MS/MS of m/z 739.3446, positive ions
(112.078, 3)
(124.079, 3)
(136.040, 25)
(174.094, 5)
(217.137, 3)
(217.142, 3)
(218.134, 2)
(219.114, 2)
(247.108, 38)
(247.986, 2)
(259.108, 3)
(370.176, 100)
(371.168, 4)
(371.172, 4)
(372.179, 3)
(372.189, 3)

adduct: [2M+H]+
formula: C20H23N3O4
smiles: COc1ccc(C(=O)N2CCC(C(=O)Nc3ccccc3OC)CC2)cn1
name: N-(2-methoxyphenyl)-1-(6-methoxypyridine-3-carbonyl)piperidine-4-carboxamide
instrument: Bruker timsTOF Pro 2
collision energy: 40 eV
ccs: 274.4
